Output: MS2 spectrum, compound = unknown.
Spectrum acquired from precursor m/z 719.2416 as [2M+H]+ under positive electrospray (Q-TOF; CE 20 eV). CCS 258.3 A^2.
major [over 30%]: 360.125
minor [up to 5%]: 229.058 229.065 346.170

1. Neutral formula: C19H18FNO5
2. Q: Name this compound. 4-{3-fluoro-4'-methoxy-[1,1'-biphenyl]-4-carbonyl}morpholine-2-carboxylic acid
3. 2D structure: COc1ccc(-c2ccc(C(=O)N3CCOC(C(=O)O)C3)c(F)c2)cc1
